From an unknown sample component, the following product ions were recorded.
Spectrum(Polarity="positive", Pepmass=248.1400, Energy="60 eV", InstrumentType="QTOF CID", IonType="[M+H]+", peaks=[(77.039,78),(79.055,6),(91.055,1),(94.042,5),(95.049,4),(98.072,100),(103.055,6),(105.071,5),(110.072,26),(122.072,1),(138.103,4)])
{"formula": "C13H17N3O2", "groups": "alcohol; benzene ring", "smiles": "Cc1nc(C)n(CC(O)COc2ccccc2)n1", "name": "1-(3,5-dimethyl-1H-1,2,4-triazol-1-yl)-3-phenoxypropan-2-ol"}
